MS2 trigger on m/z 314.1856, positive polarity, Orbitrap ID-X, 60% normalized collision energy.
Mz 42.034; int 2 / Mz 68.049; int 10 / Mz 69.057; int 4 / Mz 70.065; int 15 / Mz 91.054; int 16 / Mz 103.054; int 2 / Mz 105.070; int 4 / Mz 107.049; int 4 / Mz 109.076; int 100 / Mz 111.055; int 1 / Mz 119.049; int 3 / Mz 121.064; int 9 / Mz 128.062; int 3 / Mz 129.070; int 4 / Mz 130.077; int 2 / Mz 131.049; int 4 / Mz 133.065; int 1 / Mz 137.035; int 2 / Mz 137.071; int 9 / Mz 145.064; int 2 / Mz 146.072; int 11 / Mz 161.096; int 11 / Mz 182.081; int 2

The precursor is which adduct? [M+H]+. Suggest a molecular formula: C18H23N3O2. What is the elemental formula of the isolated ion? C18H24N3O2+. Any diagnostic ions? 91.054 = benzyl/tropylium, 70.065 = pyrrolinium (proline/pyrrolidine immonium). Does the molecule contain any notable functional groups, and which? amide, methoxy, benzene ring, pyrrolidine, pyrazole. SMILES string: COc1ccc(C2CCCN2C(=O)Cc2c(C)n[nH]c2C)cc1.
